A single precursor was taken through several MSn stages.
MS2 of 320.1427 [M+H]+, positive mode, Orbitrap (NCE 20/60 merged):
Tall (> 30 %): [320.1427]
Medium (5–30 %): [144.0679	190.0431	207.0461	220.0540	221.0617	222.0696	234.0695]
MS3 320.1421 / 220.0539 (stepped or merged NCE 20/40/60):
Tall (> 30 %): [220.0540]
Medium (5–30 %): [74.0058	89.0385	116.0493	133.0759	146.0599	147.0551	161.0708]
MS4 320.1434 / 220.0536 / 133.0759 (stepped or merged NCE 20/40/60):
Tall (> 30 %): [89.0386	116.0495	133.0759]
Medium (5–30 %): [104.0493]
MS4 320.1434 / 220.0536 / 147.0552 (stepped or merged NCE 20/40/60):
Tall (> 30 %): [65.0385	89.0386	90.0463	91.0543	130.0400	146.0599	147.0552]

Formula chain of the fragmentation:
C16H22N3O2S+, minus C6H12O gives C10H10N3OS+
Chemical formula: C16H21N3O2S. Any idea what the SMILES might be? COc1ccccc1-c1nnc(SCC(=O)C(C)(C)C)n1C.
